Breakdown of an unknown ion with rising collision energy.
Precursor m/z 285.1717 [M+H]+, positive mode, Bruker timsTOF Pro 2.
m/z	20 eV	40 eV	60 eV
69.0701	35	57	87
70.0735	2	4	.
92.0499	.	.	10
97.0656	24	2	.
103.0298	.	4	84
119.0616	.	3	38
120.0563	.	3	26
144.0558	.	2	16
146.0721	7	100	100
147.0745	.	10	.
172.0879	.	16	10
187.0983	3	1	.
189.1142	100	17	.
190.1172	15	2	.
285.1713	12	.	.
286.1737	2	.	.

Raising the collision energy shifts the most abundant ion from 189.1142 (C10H13N4+) to 146.0721 (C8H8N3+).
Peak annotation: 189.1142 C10H13N4+; 172.0879 C10H10N3+; 146.0721 C8H8N3+; 144.0558 C8H6N3+; 120.0563 C6H6N3+; 119.0616 C7H7N2+; 103.0298 C6H3N2+; 97.0656 C6H9O+
Determine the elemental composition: C16H20N4O
Please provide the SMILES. N#Cc1cccc(N2CCN(C(=O)C3CCCC3)CC2)n1
Compound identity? 6-(4-cyclopentanecarbonylpiperazin-1-yl)pyridine-2-carbonitrile
